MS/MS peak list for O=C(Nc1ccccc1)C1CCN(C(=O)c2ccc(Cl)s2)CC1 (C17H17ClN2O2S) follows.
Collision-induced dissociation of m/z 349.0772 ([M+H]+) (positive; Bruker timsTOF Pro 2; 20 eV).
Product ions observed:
> 30 % at m/z 144.9511 [C5H2ClOS+] 228.0250 [C10H11ClNOS+] 256.0198 [C11H11ClNO2S+] 349.0776 [C17H18ClN2O2S+].
5–30 % at m/z 112.0759 [C6H10NO+].
